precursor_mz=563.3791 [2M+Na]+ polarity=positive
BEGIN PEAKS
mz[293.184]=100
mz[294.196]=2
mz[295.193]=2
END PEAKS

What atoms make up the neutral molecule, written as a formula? C14H26N2O3. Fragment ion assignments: 293.184 C14H26N2NaO3+. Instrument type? Bruker timsTOF Pro 2. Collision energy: 60 eV. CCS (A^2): 234.9.
